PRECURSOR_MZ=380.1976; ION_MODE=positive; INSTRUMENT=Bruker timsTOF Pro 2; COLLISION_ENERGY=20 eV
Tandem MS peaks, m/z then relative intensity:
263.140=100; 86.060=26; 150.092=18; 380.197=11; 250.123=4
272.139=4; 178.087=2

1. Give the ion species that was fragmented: [M+H]+
2. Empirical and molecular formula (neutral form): C22H25N3O3
3. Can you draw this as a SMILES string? COc1ccc(C(CNC(=O)C2CC(O)CN2)c2c[nH]c3ccccc23)cc1
4. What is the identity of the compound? 4-hydroxy-N-[2-(1H-indol-3-yl)-2-(4-methoxyphenyl)ethyl]pyrrolidine-2-carboxamide
